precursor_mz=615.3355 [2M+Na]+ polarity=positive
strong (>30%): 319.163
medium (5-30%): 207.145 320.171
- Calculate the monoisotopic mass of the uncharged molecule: 296.1736
- What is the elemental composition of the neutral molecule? C15H24N2O4
- Instrument: Bruker timsTOF Pro 2
- Collision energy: 40 eV
- Collision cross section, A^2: 252.8
